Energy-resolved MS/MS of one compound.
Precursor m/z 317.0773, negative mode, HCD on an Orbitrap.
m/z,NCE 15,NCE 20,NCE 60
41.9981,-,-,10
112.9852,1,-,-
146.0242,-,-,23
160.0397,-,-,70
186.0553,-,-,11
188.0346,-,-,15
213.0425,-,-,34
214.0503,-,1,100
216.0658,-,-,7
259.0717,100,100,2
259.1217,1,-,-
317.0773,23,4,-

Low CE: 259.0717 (C13H11N2O4-) most intense. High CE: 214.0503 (C12H8NO3-) most intense.
Selected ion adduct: [M-H]-. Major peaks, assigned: 259.0717 C13H11N2O4-; 214.0503 C12H8NO3-; 213.0425 C12H7NO3-; 188.0346 C10H6NO3-; 186.0553 C11H8NO2-; 160.0397 C9H6NO2-; 146.0242 C8H4NO2-; 41.9981 CNO-. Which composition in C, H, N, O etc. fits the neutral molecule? C15H14N2O6. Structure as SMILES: O=C(O)COc1cccc2c1CN(C1CCC(=O)NC1=O)C2=O.
